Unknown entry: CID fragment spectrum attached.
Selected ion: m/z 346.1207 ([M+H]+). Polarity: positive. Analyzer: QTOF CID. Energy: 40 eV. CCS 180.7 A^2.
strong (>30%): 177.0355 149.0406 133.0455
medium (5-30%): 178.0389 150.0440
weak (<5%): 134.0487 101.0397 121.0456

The [M+H]+ assignment implies a neutral mass of 346.1207 - 1.0073 = 345.1134 Da.
Exam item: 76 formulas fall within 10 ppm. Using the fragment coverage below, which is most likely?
C10H16FN9O2S +0.7 ppm, 100%
C11H20N7O2PS -0.7 ppm, 100%
C17H16FN3O4 +2.7 ppm, 100%
Candidate C17H16FN3O4 preferred (+2.7 ppm, RDBE 11); candidates such as C10H16FN9O2S achieve the same coverage only with more heteroatom kinds.
Working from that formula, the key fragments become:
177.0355 C10H6FO2+, loss of C7H11N3O2
149.0406 C9H6FO+, loss of C8H11N3O3
133.0455 C9H6F+, loss of C8H11N3O4
Matched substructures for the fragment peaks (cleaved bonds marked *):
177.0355 *C(=O)C1=Cc2cc(F)ccc2OC1
149.0406 *C1=Cc2cc(F)ccc2OC1
The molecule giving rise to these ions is C1Oc2ccc(F)cc2C=C1C(=O)N1CC(O)CC1c1nc(C)no1 (C17H16FN3O4).
